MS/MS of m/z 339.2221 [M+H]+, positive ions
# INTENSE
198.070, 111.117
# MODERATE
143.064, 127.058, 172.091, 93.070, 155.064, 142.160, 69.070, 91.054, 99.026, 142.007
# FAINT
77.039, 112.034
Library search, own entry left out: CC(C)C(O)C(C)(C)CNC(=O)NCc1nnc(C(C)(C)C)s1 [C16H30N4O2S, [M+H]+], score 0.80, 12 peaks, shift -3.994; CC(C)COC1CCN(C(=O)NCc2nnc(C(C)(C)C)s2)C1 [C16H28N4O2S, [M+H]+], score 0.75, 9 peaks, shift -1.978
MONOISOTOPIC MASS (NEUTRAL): 338.2140
Formulas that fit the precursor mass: C17H36ClO2P (+2.0 ppm), C17H30N4OS (+2.3 ppm), C16H32ClFN2O2 (+3.5 ppm), C19H28F2N2O (-6.3 ppm); 22 CHNOPSFCl formulas within 10 ppm
Provide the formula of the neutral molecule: C17H30N4OS
Elemental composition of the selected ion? C17H31N4OS+
Which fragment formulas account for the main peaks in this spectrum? 198.070 C8H12N3OS+, 172.091 C7H14N3S+, 143.064 C6H11N2S+, 111.117 C8H15+, 93.070 C7H9+
Annotated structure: CC(C1CCCCC1)N(C)C(=O)NCc1nnc(C(C)(C)C)s1
Chemical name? 3-[(5-tert-butyl-1,3,4-thiadiazol-2-yl)methyl]-1-(1-cyclohexylethyl)-1-methylurea
Instrument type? Bruker timsTOF Pro 2
CE: 40 eV
CCS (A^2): 191.0
